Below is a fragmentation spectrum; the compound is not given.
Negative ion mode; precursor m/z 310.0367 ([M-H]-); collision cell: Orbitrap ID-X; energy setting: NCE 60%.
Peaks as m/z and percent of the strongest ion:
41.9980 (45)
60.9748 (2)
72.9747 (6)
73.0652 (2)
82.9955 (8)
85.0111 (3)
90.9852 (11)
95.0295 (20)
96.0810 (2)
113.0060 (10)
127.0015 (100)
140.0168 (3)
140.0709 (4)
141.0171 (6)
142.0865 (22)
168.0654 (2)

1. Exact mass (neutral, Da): 311.0450
2. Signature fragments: 41.9980 = cyanate
3. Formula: C14H14FNO2S2
4. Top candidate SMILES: Fc1ccc(SCC(=O)NCC(O)c2ccsc2)cc1
